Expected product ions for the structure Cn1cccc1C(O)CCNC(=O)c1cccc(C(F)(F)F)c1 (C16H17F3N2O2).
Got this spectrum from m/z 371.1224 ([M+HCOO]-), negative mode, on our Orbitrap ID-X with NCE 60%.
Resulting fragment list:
188.0332   100 C8H5F3NO-; 122.0611   11 C7H8NO-; 44.9979   62; 41.9983   87 CNO-
